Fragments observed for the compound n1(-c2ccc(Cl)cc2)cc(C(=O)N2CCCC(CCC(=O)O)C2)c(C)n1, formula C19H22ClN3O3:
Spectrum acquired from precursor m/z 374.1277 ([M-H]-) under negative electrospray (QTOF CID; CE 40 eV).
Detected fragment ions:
150.0115 : 8 / 178.0062 : 3 / 191.0381 : 22 C10H8ClN2- / 289.1112 : 100 / 374.1259 : 5 C19H21ClN3O3-
